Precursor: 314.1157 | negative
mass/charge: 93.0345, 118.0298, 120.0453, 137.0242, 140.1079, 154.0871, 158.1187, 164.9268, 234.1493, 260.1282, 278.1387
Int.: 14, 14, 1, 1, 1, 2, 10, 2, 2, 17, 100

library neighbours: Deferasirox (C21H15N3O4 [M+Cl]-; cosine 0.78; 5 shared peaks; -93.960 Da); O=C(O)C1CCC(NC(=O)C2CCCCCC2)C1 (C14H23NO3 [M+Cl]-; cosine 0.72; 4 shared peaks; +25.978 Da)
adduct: [M+Cl]-
neutral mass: 279.1471
formula: C15H21NO4
precursor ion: C15H21ClNO4-
name: Salcaprozic acid
smiles: O=C(O)CCCCCCCNC(=O)c1ccccc1O
instrument: Orbitrap ID-X, MSn scans merged into one pseudo-MS2
collision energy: stepped or merged NCE 15/20/40/60
